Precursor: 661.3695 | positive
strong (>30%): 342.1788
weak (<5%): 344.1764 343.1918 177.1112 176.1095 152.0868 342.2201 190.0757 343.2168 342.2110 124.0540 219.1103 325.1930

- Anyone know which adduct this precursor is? [2M+Na]+
- Formula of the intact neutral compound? C17H25N3O3
- What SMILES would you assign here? C1C(O)CCCN1C(=O)NCc1ccccc1N1CCOCC1
- MS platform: Bruker timsTOF Pro 2
- CE: stepped 20/40/60 eV
- CCS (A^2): 247.1
